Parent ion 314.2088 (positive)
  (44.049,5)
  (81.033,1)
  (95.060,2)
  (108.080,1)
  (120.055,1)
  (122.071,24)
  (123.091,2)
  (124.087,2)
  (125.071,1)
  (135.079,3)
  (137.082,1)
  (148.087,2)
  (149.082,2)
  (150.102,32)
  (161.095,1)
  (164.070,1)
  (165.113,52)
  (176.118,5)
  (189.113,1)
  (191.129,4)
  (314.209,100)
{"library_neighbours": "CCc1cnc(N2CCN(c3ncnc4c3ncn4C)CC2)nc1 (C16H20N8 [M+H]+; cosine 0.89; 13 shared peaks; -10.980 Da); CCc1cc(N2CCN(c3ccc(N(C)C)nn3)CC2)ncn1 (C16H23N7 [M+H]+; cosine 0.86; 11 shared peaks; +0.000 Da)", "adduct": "[M+H]+", "formula": "C16H23N7", "precursor_ion": "C16H24N7+", "fragments": "191.129 C10H15N4+, 176.118 C10H14N3+, 165.113 C8H13N4+, 150.102 C8H12N3+, 122.071 C6H8N3+, 44.049 C2H6N+", "smiles": "CCc1cnc(N2CCN(c3ccc(N(C)C)nn3)CC2)nc1", "instrument": "Orbitrap ID-X", "collision_energy": "merged NCE 20/45/60"}
